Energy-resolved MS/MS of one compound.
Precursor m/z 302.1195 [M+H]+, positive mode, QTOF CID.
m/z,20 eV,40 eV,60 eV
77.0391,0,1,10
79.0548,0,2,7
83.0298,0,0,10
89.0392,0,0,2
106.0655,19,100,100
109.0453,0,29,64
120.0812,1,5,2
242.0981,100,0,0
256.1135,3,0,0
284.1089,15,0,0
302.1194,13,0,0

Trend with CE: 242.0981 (C15H13FNO+) dominant early, 106.0655 (C7H8N+) dominant late.
1. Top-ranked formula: C17H16FNO3
2. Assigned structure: O=C(O)CCc1ccc(NC(=O)Cc2ccc(F)cc2)cc1
